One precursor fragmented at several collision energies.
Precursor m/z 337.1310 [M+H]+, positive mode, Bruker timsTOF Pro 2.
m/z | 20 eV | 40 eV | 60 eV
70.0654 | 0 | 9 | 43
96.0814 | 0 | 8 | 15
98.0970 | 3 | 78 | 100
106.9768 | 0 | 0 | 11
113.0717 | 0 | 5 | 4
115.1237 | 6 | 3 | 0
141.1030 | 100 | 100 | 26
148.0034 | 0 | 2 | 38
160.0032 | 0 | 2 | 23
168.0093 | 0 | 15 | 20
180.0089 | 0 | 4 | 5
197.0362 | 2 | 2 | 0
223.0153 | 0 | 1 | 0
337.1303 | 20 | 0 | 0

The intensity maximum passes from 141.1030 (C7H13N2O+) at low energy to 98.0970 (C6H12N+) at high energy.
formula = C13H19F3N4OS
smiles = CN1CCC(NC(=O)NCCc2nc(C(F)(F)F)cs2)CC1
